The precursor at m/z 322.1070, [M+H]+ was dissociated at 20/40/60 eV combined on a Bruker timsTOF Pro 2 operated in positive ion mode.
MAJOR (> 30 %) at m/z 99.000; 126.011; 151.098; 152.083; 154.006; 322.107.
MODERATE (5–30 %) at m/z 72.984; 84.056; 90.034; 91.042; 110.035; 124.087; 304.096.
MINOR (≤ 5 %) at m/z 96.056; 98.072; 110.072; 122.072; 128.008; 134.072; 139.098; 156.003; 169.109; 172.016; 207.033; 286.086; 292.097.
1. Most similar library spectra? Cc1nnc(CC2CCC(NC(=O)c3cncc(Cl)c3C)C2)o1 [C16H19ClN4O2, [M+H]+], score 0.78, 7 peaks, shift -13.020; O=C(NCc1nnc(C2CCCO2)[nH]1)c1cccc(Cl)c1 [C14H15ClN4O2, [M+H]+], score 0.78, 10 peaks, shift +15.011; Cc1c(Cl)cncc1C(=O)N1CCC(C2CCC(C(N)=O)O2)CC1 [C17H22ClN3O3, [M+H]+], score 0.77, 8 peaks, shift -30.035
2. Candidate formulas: C14H16ClN5O2 (+1.5 ppm), C14H15F4NO3 (+2.9 ppm), C16H16FNO5 (-4.8 ppm), C10H22F2NO4PS (+6.9 ppm), C9H13F6N5O (-8.4 ppm); 63 CHNOPSFCl formulas within 10 ppm
3. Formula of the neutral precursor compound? C14H16ClN5O2
4. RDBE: 9
5. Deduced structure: Cc1n[nH]c(C2OCCC2NC(=O)c2cncc(Cl)c2C)n1
